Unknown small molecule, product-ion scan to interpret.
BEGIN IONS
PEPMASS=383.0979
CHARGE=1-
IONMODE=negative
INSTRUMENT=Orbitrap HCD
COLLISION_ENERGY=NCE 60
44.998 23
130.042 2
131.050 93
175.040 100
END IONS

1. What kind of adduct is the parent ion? [M+HCOO]-
2. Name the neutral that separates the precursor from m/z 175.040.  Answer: C7H12O7
3. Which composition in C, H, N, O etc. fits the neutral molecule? C16H18O8
4. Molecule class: Coumarin glycosides
5. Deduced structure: Cc1cccc2oc(=O)cc(OC3OC(CO)C(O)C(O)C3O)c12
6. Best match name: Gerberinside
7. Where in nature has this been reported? Ethulia conyzoides, Gerbera jamesonii, Gerbera delavayi and others
